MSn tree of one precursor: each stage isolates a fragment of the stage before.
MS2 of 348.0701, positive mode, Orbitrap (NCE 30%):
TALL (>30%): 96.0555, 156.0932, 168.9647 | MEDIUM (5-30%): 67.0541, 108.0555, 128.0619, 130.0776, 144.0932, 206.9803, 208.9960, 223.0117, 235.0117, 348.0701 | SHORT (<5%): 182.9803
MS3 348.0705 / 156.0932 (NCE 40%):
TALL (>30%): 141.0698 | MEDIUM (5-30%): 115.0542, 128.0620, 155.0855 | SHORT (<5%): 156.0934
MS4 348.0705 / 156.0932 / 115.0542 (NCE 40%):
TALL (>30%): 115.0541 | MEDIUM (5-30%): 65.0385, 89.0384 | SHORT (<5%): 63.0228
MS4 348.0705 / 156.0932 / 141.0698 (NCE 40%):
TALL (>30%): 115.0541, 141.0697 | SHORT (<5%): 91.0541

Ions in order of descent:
C16H19BrN3O+, minus C4H7BrN3O gives C12H12+, minus C3H5 gives C9H7+
C16H19BrN3O+, minus C4H7BrN3O gives C12H12+, minus CH3 gives C11H9+
Adduct: [M+H]+
Formula: C16H18BrN3O
Smiles: Brc1cccc(C2(CNc3ncccn3)CCOCC2)c1
